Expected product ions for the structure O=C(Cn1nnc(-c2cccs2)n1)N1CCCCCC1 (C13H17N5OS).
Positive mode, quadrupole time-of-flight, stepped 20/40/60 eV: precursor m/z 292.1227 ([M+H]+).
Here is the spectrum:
(81.0699, 46) (98.0966, 1000) (112.1123, 130) (126.0913, 58) (140.1075, 569) (155.1184, 88) (264.1166, 96) (292.1228, 279)
CCS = 170.2
